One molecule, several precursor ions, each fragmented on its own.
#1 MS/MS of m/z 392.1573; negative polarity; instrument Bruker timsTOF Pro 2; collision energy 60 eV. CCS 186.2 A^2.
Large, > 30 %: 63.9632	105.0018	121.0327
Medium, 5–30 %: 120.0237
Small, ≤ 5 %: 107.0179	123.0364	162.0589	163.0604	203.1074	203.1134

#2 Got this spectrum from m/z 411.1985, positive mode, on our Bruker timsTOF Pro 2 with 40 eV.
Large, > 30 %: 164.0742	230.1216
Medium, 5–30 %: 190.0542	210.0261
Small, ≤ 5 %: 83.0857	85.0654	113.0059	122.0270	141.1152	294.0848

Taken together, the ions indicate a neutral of 393.1646 from 392.1573 as [M-H]-; 393.1647 from 411.1985 as [M+NH4]+.
FORMULA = C17H31NO5S2
FRAGMENTS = from the [M+NH4]+ precursor, 230.1216 C11H20NO2S+, 210.0261 C6H12NO3S2+, 190.0542 C7H12NO3S+, 164.0742 C6H14NO2S+, 85.0654 C5H9O+
SMILES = CC(C)C(C(=O)N1CCC(C)S(=O)(=O)CC1)S(=O)(=O)C1CCCCC1
